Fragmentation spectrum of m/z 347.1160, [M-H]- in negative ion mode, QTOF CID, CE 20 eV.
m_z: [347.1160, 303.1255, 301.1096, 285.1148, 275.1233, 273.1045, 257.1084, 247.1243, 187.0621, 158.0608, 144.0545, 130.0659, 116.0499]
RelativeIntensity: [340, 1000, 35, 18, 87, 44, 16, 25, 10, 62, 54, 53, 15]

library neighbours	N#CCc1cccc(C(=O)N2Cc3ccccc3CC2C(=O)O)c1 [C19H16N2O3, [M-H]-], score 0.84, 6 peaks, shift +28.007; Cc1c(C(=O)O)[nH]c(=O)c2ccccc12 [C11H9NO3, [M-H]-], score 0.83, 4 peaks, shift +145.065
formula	C19H16N4O3
fragments	303.1255 C18H15N4O-; 301.1096 C18H13N4O-; 158.0608 C10H8NO-; 130.0659 C9H8N-
smiles	O=C(O)C1Cc2ccccc2CN1C(=O)c1ccc(-n2ccnn2)cc1
name	2-[4-(1H-1,2,3-triazol-1-yl)benzoyl]-1,2,3,4-tetrahydroisoquinoline-3-carboxylic acid
